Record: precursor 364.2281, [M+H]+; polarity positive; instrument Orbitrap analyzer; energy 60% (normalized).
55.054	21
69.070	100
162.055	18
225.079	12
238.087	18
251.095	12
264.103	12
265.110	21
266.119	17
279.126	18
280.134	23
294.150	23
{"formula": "C24H29NO2", "fragments": "294.150 C19H20NO2+, 280.134 C18H18NO2+, 265.110 C17H15NO2+, 69.070 C5H9+, 55.054 C4H7+", "rdbe": "11", "class": "Benzenoids > Tetralins", "smiles": "Cc1cc2c(cc1C1(c3ccc(C(=O)O)cn3)CC1)C(C)(C)CCC2(C)C", "name": "6-(1-(5,6,7,8-Tetrahydro-3,5,5,8,8-pentamethyl-2-naphthalenyl)cyclopropyl)-3-pyridinecarboxylic acid"}
